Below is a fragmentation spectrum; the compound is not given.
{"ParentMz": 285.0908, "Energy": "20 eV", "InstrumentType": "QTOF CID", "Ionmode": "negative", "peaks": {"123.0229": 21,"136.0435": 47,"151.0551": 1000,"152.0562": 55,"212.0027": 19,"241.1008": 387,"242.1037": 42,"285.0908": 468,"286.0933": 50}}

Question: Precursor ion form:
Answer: [M-H]-
Question: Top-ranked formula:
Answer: C12H18N2O4S
Question: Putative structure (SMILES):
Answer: CCN(CC)S(=O)(=O)NCc1ccc(C(=O)O)cc1
